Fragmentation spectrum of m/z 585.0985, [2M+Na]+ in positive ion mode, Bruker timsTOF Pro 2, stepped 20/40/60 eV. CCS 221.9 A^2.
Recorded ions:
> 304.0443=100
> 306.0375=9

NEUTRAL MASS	281.0544
FORMULA	C13H15NO2S2
RDBE	7
